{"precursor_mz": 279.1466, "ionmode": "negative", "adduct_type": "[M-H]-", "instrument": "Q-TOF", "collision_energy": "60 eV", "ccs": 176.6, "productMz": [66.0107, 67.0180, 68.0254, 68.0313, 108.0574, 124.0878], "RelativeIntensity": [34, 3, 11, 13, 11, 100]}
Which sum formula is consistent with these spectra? C13H20N4O3
Which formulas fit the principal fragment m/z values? 124.0878 C6H10N3-; 108.0574 C5H6N3-; 66.0107 C2N3-
Degrees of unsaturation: 6
Connectivity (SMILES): CC(C)(C)n1cnc(C(=O)NC2(CC(=O)O)CCC2)n1
